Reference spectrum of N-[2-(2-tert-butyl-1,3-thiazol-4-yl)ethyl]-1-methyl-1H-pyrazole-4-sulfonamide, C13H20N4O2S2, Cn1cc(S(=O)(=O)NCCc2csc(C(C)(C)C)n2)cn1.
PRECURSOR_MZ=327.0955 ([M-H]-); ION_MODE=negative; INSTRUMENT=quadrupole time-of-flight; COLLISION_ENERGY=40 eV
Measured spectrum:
strong (30-100%): m/z 70.9967; 77.9661; 81.0462; 145.0077; 160.0181
weak (0-5%): m/z 63.9631; 64.9700; 327.0913
Ion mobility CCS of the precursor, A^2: 186.1
